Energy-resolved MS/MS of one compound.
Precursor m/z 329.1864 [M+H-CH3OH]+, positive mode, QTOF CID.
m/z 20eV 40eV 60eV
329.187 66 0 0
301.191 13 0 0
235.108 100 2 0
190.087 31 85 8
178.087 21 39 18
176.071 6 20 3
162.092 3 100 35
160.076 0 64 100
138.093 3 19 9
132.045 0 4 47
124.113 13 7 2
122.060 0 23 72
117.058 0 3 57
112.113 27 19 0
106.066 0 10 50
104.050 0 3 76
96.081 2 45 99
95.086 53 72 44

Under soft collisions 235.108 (C12H15N2O3+) leads; under hard collisions 160.076 (C10H10NO+) leads.
Major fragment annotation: 301.191 C18H25N2O2+; 235.108 C12H15N2O3+; 190.087 C11H12NO2+; 178.087 C10H12NO2+; 176.071 C10H10NO2+; 162.092 C10H12NO+; 160.076 C10H10NO+; 138.093 C8H12NO+. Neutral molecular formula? C20H28N2O4. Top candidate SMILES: COC1C(C)C(NC(=O)COc2ccc(N3CCCC3=O)cc2)C1(C)C.
